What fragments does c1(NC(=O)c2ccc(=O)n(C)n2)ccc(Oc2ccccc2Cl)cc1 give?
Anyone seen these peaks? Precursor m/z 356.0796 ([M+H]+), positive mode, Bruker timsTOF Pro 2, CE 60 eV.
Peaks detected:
M/Z	I
128.062	100
127.055	74
111.000	70
95.013	66
137.035	61
94.005	58
218.037	54
109.040	52
